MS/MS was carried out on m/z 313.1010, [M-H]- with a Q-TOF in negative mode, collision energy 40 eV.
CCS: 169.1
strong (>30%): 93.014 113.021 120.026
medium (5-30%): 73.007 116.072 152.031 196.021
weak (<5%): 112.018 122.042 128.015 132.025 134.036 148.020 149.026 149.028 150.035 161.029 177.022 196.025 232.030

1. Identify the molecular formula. C14H16F2N2O4
2. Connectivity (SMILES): CC(C)N(CC(=O)O)C(=O)CNC(=O)c1ccc(F)cc1F
